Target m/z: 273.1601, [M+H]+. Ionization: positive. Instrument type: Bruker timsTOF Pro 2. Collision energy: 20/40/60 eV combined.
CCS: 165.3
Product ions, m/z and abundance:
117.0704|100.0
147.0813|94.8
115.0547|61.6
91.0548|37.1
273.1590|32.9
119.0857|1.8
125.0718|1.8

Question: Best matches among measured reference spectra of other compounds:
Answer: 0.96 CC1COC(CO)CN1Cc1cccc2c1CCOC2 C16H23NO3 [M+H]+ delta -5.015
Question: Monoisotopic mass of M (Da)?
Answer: 272.1525
Question: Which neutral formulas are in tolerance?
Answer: C9H20N8S (-1.2 ppm), C16H20N2O2 (+1.3 ppm), C13H21FN2O3 (-2.9 ppm); 13 CHNOPSFCl formulas within 10 ppm
Question: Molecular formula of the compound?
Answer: C16H20N2O2
Question: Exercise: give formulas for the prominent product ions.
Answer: 147.0813 C10H11O+, 117.0704 C9H9+, 115.0547 C9H7+, 91.0548 C7H7+
Question: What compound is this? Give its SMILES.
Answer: N#CCC1(O)CCN(Cc2cccc3c2CCOC3)C1
